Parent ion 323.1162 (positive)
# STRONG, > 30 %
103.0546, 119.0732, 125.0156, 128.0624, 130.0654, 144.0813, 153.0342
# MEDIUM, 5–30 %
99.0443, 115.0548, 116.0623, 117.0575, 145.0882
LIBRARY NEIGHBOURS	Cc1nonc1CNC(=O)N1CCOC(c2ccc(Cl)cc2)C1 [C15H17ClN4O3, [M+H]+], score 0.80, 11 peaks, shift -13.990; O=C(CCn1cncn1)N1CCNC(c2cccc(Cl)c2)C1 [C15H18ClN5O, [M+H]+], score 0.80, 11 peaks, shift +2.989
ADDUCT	[M+H]+
FORMULA	C16H19ClN2O3
PRECURSOR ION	C16H20ClN2O3+
FRAGMENTS	145.0882 C10H11N+, 144.0813 C10H10N+, 130.0654 C9H8N+, 128.0624 C10H8+, 125.0156 C7H6Cl+, 119.0732 C8H9N+, 115.0548 C9H7+, 103.0546 C8H7+
DIAGNOSTIC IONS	125.0156 = chlorobenzyl
NAME	5-[(2S)-2-(4-chlorophenyl)morpholine-4-carbonyl]piperidin-2-one
SMILES	O=C1CCC(C(=O)N2CCOC(c3ccc(Cl)cc3)C2)CN1
INSTRUMENT	Bruker timsTOF Pro 2
COLLISION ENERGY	60 eV
CCS	180.4
